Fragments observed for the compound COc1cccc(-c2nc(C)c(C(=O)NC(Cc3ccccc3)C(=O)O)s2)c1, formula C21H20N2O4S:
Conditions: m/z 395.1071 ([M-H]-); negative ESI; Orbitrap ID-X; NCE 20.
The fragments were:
SHORT: [91.0544 / 147.0440 / 190.0494 / 351.1148]
MEDIUM: [70.9953 / 248.0367 / 260.0606 / 395.1048]
TALL: [146.0600 / 204.0471]
